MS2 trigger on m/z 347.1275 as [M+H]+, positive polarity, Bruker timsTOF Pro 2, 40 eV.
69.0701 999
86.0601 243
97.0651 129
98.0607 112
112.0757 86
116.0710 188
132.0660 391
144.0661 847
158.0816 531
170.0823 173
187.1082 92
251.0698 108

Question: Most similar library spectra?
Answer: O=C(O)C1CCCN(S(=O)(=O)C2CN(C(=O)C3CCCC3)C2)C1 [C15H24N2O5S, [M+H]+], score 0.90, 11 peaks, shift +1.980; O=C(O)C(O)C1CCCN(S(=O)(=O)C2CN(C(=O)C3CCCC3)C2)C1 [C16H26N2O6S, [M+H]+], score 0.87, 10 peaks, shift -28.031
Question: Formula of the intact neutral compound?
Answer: C14H22N2O6S
Question: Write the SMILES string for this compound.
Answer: O=C(O)C1CN(S(=O)(=O)C2CN(C(=O)C3CCCC3)C2)CCO1
